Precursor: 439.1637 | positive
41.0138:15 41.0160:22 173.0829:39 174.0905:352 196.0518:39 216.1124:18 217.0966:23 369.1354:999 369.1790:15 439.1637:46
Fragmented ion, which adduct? [M+H]+
How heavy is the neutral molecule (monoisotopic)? 438.1571
So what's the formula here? C22H23ClN6O2
Q: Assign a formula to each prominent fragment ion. 196.0518 C10H11ClNO+, 174.0905 C11H12NO+, 173.0829 C9H9N4+
Class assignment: Indoles
Which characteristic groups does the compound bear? amide, methoxy, benzene ring, indole, aryl chloride
Can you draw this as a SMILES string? COc1ccc2[nH]cc(CCNC(=O)CC(Cn3cnnn3)c3ccc(Cl)cc3)c2c1
Which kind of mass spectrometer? Orbitrap ID-X
Which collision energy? 15% (normalized)
